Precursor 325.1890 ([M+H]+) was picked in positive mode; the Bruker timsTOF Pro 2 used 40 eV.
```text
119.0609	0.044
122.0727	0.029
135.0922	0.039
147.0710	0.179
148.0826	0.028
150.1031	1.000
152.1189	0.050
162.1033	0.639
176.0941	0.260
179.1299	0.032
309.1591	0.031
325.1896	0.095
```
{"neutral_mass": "324.1811", "candidate_formulas": "C16H20N8 (+1.9 ppm), C12H25FN4O5 (+2.5 ppm), C10H22F2N8O2 (-5.1 ppm), C12H26ClFN6O (-7.2 ppm), C15H27F3N2S (-9.2 ppm); 27 CHNOPSFCl formulas within 10 ppm", "formula": "C16H20N8", "smiles": "Cc1nc(N2CCc3ncnc(N(C)C)c3C2)c2cnn(C)c2n1", "name": "6-{1,6-dimethyl-1H-pyrazolo[3,4-d]pyrimidin-4-yl}-N,N-dimethyl-5H,6H,7H,8H-pyrido[4,3-d]pyrimidin-4-amine"}
